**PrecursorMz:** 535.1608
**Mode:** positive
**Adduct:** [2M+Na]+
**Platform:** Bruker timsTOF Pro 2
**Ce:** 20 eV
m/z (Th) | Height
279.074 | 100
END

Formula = C14H12N2O3
